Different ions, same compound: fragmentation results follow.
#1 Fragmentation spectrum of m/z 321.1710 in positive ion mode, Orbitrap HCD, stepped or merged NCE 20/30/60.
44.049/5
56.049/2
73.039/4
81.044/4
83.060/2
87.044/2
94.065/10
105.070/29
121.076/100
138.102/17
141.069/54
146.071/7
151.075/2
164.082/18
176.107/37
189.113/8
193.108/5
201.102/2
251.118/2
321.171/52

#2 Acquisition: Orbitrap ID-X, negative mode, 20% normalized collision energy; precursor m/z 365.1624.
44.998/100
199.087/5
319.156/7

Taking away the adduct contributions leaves 320.1637 from 321.1710 as [M+H]+, 320.1642 from 365.1624 as [M+HCOO]-.
Question: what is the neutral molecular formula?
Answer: C19H20N4O
Question: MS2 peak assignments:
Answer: from the [M+HCOO]- precursor, 319.156 C19H19N4O-; 199.087 C12H11N2O-
Question: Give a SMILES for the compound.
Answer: O=C(NCc1cccc2ccccc12)NC1CCn2nccc2C1
